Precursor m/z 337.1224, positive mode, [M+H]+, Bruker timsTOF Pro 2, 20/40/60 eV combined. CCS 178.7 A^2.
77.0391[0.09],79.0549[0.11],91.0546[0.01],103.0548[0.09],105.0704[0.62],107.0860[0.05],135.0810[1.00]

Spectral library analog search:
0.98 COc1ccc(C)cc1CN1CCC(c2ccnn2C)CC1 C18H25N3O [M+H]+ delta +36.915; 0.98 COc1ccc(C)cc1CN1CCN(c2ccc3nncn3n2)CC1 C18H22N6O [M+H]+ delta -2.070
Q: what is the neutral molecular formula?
C16H20N2O4S
Parent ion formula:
C16H21N2O4S+
Main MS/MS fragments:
135.0810 C9H11O+, 105.0704 C8H9+, 79.0549 C6H7+
Annotated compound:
2-[(2-methoxy-5-methylphenyl)methanesulfinyl]-N-(3-methyl-1,2-oxazol-5-yl)propanamide
Please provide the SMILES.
COc1ccc(C)cc1CS(=O)C(C)C(=O)Nc1cc(C)no1
